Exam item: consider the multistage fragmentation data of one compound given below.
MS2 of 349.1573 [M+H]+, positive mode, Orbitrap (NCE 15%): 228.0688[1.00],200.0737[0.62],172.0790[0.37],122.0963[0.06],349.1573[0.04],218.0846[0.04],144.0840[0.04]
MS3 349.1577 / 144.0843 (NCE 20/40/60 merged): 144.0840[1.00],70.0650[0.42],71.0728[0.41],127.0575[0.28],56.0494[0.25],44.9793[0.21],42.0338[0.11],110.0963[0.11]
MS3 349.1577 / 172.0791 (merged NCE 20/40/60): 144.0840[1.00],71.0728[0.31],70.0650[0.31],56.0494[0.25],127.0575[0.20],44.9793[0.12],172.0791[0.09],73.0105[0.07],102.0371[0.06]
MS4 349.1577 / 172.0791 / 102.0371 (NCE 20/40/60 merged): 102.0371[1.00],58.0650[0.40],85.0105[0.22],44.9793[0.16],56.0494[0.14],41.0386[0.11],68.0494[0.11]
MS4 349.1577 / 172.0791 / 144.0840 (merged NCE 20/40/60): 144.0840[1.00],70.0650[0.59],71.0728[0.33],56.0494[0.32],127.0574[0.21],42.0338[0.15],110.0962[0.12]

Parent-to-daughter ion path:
C18H25N2O3S+, minus C11H11NO3 gives C7H14NS+
C18H25N2O3S+, minus C10H11NO2 gives C8H14NOS+, minus C4H6O gives C4H8NS+
C18H25N2O3S+, minus C10H11NO2 gives C8H14NOS+, minus CO gives C7H14NS+
Formula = C18H24N2O3S
Smiles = CCC1SC(CC)C(=O)N(CC(=O)Nc2cccc(C)c2C)C1=O
